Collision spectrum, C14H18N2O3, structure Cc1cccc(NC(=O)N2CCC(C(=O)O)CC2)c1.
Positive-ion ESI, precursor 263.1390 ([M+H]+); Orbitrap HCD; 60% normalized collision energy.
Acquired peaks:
```
84.080;100
56.049;42
67.054;39
112.075;35
94.065;21
55.054;19
91.054;10
110.060;8
106.065;6
42.034;6
68.049;5
109.064;4
82.065;4
69.033;4
130.086;4
65.038;3
95.049;3
69.069;3
41.038;3
84.044;2
```
